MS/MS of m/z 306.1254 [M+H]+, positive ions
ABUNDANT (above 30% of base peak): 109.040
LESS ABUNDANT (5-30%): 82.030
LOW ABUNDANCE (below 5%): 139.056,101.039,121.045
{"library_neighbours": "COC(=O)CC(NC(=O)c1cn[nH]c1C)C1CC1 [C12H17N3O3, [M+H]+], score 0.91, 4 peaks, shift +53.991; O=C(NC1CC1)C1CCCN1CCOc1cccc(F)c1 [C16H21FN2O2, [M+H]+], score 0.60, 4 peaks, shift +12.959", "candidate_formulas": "C15H16FN3O3 (+1.8 ppm), C10H20ClN7S (-2.7 ppm), C10H17ClFN7O (+4.6 ppm); 41 CHNOPSFCl formulas within 10 ppm", "formula": "C15H16FN3O3", "rdbe": "9", "smiles": "COC(=O)C(CNC(=O)c1cn[nH]c1C)c1ccc(F)cc1", "instrument": "Bruker timsTOF Pro 2", "collision_energy": "60 eV", "ccs": "169.4"}
